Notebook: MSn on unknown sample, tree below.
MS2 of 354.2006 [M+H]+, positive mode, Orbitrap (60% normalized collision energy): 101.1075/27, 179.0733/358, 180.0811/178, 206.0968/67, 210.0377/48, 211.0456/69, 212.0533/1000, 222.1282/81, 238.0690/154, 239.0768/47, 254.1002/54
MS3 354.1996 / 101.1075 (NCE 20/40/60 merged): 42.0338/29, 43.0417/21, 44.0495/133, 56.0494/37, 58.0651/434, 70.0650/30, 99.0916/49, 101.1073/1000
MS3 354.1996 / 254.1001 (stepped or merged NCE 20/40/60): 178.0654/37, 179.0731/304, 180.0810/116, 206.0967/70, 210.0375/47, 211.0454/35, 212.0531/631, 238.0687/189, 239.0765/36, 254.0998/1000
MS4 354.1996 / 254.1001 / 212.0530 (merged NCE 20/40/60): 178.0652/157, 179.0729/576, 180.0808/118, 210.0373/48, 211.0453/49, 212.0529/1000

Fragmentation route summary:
C21H28N3S+, minus C16H15NS gives C5H13N2+
C21H28N3S+, minus C5H12N2 gives C16H16NS+, minus C3H6 gives C13H10NS+
- Formula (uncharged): C21H27N3S
- Molecular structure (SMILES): CC(C)c1ccc2c(c1)C(N1CCN(C)CC1)Cc1cccnc1S2
- Proper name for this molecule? 8-isopropyl-6-(4-methyl-1-piperazinyl)-5,6-dihydro[1]benzothiepino[2,3-b]pyridine
